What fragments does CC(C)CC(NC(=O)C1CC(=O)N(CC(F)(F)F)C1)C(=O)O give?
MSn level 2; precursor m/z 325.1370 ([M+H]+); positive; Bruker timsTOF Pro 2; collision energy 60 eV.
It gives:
Major (>30%): [86.098 [C5H12N+], 110.022 [C3H3F3N+], 138.054]
Moderate (5-30%): [92.032 [C3H4F2N+], 96.044 [C5H6NO+], 98.040, 112.039 [C5H6NO2+], 146.042]
